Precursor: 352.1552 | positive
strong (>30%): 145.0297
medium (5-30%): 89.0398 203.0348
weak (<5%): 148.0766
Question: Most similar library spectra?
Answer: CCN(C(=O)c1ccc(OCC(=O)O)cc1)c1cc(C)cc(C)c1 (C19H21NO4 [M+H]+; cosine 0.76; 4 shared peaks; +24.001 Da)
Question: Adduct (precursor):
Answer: [M+H]+
Question: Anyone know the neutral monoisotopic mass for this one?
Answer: 351.1471
Question: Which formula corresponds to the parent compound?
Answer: C21H21NO4
Question: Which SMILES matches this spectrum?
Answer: Cc1cccc(C(C)C)c1NC(=O)COC(=O)c1cc2ccccc2o1
Question: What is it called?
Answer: {[2-methyl-6-(propan-2-yl)phenyl]carbamoyl}methyl 1-benzofuran-2-carboxylate
Question: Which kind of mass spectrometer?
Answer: Bruker timsTOF Pro 2
Question: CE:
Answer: stepped 20/40/60 eV
Question: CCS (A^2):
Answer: 188.1
